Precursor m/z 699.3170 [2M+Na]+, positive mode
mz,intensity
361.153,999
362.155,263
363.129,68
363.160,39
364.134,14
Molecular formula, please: C20H22N2O3
Report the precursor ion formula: C40H44N4NaO6+
Annotated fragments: 361.153 C20H22N2NaO3+
Which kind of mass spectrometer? Bruker timsTOF Pro 2
CE: 20/40/60 eV combined
CCS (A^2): 252.5
